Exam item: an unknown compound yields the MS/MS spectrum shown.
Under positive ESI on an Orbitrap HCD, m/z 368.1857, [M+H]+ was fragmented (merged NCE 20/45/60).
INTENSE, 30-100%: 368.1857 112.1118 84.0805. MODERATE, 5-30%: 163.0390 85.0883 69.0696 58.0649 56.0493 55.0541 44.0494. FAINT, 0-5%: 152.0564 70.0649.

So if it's [M+H]+, the molecule itself is 368.1857 - 1.0073 = 367.1784 Da.
5 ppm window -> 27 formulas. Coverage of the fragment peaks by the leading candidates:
C22H25NO4 +0.2 ppm, 98%
C15H25N7O2S -1.7 ppm, 100%
C17H26ClN5O2 +2.5 ppm, 100%
C16H26N5O3P +3.0 ppm, 100%
C15H22FN7O3 +4.4 ppm, 100%
Tie-break: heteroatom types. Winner C22H25NO4 (+0.2 ppm, RDBE 11); runner-up C15H25N7O2S needs more element kinds.
Annotated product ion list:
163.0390 C9H7O3+, loss of C13H19NO
112.1118 C7H14N+, loss of C15H12O4
85.0883 C5H11N+, loss of C17H15O4
84.0805 C5H10N+, loss of C17H16O4; tetrahydropyridinium (piperidine type)
69.0696 C5H9+, loss of C17H17NO4
58.0649 C3H8N+, loss of C19H18O4
56.0493 C3H6N+, loss of C19H20O4
55.0541 C4H7+, loss of C18H19NO4
44.0494 C2H6N+, loss of C20H20O4
Compound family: Benzene and substituted derivatives / Benzophenones
The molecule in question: Pitofenone (C22H25NO4), SMILES COC(=O)c1ccccc1C(=O)c1ccc(OCCN2CCCCC2)cc1.
